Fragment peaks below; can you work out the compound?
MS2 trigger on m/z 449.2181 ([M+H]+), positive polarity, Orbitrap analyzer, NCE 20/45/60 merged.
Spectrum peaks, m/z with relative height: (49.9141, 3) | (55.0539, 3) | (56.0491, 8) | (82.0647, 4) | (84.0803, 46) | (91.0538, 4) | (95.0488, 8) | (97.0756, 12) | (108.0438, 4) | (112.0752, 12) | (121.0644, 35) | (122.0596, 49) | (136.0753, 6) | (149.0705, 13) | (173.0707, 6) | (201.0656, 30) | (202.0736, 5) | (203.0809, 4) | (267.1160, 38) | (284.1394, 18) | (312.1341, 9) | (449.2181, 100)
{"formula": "C25H28N4O4", "smiles": "COc1ccc(-n2nc(N3CCCC(C(=O)NCc4cccc(OC)c4)C3)ccc2=O)cc1", "name": "1-[1-(4-METHOXYPHENYL)-6-OXO-1,6-DIHYDROPYRIDAZIN-3-YL]-N-[(3-METHOXYPHENYL)METHYL]PIPERIDINE-3-CARBOXAMIDE"}
